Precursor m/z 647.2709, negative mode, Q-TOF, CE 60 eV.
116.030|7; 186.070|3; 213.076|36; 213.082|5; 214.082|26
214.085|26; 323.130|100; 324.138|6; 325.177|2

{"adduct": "[2M-H]-", "neutral_mass": "324.1386", "formula": "C18H17FN4O", "fragments": "213.076 C11H9N4O-", "smiles": "CCc1cc(=O)[nH]c(-c2ccc(NCc3ccc(F)cc3)nc2)n1"}
